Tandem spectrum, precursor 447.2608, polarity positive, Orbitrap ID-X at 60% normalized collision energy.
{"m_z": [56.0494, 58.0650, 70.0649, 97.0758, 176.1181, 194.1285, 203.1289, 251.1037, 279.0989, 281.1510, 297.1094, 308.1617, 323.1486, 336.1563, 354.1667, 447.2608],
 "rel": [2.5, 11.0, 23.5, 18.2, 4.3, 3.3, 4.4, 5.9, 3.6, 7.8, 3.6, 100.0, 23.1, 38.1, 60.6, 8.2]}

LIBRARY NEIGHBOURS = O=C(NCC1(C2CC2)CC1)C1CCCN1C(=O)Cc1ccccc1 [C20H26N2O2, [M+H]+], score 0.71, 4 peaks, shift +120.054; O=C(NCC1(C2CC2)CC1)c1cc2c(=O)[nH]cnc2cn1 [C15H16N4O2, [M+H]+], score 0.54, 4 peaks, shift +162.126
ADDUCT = [M+H]+
FORMULA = C24H30N8O
FRAGMENTS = 336.1563 C17H18N7O+, 323.1486 C16H17N7O+, 308.1617 C16H18N7+, 281.1510 C15H17N6+, 251.1037 C13H11N6+, 97.0758 C5H9N2+, 70.0649 C4H8N+, 58.0650 C3H8N+
CLASS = Piperazines
GROUPS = lactam; tertiary amine; pyridine; piperazine; pyrimidine
NAME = Trilaciclib
SMILES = n1cc(N2CCN(C)CC2)ccc1Nc1ncc2cc3n(c2n1)C1(CCCCC1)CNC3=O
